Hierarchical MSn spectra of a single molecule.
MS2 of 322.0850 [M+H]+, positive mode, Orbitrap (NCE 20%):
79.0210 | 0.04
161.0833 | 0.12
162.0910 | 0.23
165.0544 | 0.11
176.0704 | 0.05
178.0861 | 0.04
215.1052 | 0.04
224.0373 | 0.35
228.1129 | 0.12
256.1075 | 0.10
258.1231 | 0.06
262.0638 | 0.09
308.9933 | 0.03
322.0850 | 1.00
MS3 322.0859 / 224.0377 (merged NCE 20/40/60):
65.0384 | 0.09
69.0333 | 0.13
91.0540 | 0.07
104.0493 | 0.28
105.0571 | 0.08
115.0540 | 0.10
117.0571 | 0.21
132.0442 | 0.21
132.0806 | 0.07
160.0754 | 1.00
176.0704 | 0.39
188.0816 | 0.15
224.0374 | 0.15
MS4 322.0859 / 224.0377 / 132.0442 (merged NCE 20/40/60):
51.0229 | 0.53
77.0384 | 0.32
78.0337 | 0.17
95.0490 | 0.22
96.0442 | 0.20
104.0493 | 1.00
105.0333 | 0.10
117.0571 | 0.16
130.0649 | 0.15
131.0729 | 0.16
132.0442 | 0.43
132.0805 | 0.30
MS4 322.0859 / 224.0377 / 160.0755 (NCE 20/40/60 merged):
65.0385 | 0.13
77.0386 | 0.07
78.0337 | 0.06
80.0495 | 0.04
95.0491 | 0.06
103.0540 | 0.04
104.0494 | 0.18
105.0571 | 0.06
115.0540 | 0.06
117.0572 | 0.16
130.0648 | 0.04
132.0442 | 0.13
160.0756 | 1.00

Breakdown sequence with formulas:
C14H16N3O4S+, minus C4H6N2O gives C10H10NO3S+, minus C2H4O2S gives C8H6NO+
C14H16N3O4S+, minus C4H6N2O gives C10H10NO3S+, minus O2S gives C10H10NO+
Question: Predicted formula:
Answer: C14H15N3O4S
Question: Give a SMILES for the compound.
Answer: Cc1cc(NS(=O)(=O)c2ccc(N3CCCC3=O)cc2)no1
